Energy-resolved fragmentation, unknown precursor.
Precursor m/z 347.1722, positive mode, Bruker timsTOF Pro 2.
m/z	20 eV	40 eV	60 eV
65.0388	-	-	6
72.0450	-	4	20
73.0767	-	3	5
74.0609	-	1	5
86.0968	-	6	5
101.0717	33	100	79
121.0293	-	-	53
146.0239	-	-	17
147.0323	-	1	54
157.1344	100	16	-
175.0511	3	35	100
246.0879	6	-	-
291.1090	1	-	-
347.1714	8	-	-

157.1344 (C8H17N2O+) rules the low-energy spectrum, and 175.0511 (C9H7N2O2+) rules the high-energy one.
1. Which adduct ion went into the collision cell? [M+H]+
2. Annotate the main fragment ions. 175.0511 C9H7N2O2+, 157.1344 C8H17N2O+, 121.0293 C7H5O2+, 101.0717 C4H9N2O+, 72.0450 C3H6NO+
3. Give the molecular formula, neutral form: C17H22N4O4
4. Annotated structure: C(c1nc(-c2ccc3c(c2)OCO3)no1)N(C)CC(=O)NC(C)(C)C
5. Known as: 2-({[3-(1,3-dioxaindan-5-yl)-1,2,4-oxadiazol-5-yl]methyl}(methyl)amino)-N-tert-butylacetamide
